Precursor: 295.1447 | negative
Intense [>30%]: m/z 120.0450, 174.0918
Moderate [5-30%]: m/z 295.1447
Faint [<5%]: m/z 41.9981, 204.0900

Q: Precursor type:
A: [M-H]-
Q: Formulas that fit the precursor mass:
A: C13H21ClN6 (+1.2 ppm), C18H20N2O2 (-1.7 ppm), C9H22FN6O2P (-2.1 ppm), C13H20F4N2O (+2.7 ppm); 12 CHNOPSFCl formulas within 5 ppm
Q: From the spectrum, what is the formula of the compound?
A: C18H20N2O2
Q: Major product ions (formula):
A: 174.0918 C11H12NO-; 120.0450 C7H6NO-; 41.9981 CNO-
Q: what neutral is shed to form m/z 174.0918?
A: C7H7NO
Q: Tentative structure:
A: CCNC(=O)C(Cc1ccccc1)NC(=O)c1ccccc1
Q: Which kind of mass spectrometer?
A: Orbitrap ID-X
Q: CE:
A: NCE 20
